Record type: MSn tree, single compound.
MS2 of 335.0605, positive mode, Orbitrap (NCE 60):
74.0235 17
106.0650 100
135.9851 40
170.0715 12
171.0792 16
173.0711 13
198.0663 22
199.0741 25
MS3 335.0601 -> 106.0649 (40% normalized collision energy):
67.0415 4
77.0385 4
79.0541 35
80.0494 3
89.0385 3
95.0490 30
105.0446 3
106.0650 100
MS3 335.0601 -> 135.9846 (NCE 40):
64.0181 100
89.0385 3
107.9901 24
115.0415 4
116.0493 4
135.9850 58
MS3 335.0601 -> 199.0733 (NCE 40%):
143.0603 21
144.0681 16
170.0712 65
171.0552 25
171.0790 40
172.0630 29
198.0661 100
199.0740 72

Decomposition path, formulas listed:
C17H11N4O2S+ -(C11H9N3O)-> C6H2NOS+
C17H11N4O2S+ -(C6H2NOS)-> C11H9N3O+
- So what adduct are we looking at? [M+H]+
- What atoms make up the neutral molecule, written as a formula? C17H10N4O2S
- Enter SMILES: N#Cc1ccsc1C(=O)Nc1ccc2nc(-c3ccco3)[nH]c2c1
